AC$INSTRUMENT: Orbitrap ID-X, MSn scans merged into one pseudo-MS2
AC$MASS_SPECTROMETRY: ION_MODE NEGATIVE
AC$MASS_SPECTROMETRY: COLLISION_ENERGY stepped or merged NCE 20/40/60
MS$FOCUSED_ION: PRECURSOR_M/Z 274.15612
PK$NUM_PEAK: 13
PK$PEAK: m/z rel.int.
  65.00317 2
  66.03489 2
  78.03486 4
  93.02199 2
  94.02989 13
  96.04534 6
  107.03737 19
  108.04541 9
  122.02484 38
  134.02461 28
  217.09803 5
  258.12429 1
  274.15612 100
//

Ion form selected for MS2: [M-H]-
Possible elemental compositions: C15H21N3O2 (+0.1 ppm), C8H21N9S (-2.4 ppm), C10H22ClN7 (+3.2 ppm), C12H22FN3O3 (-4.1 ppm), C10H21F4N3O (+4.8 ppm)
Based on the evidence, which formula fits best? C15H21N3O2
Q: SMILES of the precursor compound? CN1CC2CN(C(=O)Cc3cncc(O)c3)CC2(C)C1
